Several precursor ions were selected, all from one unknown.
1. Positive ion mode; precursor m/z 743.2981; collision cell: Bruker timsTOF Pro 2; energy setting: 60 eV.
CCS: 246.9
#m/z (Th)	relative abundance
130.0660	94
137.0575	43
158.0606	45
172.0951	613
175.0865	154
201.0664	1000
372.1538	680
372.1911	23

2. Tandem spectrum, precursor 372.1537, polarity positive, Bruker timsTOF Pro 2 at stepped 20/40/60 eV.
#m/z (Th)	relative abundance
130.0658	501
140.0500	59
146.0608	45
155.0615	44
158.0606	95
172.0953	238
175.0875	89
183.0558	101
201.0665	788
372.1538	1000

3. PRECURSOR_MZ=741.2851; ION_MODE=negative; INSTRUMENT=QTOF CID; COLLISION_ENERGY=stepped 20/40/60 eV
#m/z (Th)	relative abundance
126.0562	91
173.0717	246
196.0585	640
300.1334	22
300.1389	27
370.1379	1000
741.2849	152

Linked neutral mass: 371.1454 from 743.2981 as [2M+H]+; 371.1464 from 372.1537 as [M+H]+; 371.1462 from 741.2851 as [2M-H]-
Formula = C17H20F3N3O3
Fragments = from the [M+H]+ precursor, 183.0558 C11H7N2O+, 175.0875 C7H12FN2O2+, 172.0953 C6H13F3NO+, 158.0606 C7H9FNO2+, 130.0658 C6H9FNO+
Smiles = CC(C)C(NC(=O)NCc1cc(=O)[nH]c2ccccc12)C(O)C(F)(F)F
